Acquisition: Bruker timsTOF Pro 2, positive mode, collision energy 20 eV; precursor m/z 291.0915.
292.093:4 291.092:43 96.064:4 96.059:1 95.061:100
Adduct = [M+H]+
Neutral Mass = 290.0837
Candidate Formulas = C13H14N4O2S (+1.6 ppm), C11H21Cl2FO3 (-3.3 ppm), C10H12F2N4O4 (+5.4 ppm); 49 CHNOPSFCl formulas within 10 ppm
Formula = C13H14N4O2S
Fragments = 95.061 C5H7N2+
Groups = nitrile; sulfonamide; benzene ring; imidazole
Smiles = CN(Cc1nccn1C)S(=O)(=O)c1cccc(C#N)c1
